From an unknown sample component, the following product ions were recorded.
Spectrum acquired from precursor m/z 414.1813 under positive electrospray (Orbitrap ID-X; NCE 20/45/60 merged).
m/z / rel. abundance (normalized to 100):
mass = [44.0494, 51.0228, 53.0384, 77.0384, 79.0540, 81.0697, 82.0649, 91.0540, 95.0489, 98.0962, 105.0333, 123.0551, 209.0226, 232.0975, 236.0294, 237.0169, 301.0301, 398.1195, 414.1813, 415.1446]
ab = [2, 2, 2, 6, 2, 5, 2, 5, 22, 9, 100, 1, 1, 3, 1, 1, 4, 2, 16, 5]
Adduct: [M+H]+
Formula: C25H23N3O3
Smiles: COC(=O)c1ccc2c(c1)nc(NC(=O)c1ccccc1)n2CCCc1ccccc1
